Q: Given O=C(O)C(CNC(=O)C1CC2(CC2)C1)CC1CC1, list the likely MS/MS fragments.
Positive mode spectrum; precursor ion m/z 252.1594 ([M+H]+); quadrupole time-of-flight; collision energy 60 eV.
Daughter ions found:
66.0475; 0.028 / 77.0395; 0.710 / 79.0550; 1.000 / 81.0707; 0.462 / 91.0550; 0.040
